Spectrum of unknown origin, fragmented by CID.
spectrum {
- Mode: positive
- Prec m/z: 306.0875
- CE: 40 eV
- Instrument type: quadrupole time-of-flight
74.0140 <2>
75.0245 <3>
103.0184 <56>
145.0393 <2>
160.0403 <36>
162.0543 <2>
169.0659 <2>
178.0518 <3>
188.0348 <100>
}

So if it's [M+H]+, the molecule itself is 306.0875 - 1.0073 = 305.0802 Da.
Candidates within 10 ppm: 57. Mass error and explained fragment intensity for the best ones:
C17H11N3O3 +0.6 ppm, 100%
C10H11N9OS -1.7 ppm, 100%
C14H12FN3O4 -3.1 ppm, 100%
Result: C17H11N3O3 (+0.6 ppm, RDBE 14). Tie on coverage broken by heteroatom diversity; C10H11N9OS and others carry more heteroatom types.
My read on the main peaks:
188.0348 C10H6NO3+, loss of C7H6N2
160.0403 C9H6NO2+, loss of C8H6N2O
103.0184 C7H3O+, loss of C10H9N3O2
75.0245 C6H3+, loss of C11H9N3O3
Observed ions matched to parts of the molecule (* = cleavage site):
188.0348 *C(=O)c1ccc2c(c1)C(=O)N(C)C2=O
160.0403 *c1ccc2c(c1)C(=O)N(C)C2=O
75.0245 *c1ccc(*)cc1
Best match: CN1C(=O)c2ccc(C(=O)Nc3ccc(C#N)cc3)cc2C1=O [C17H11N3O3]
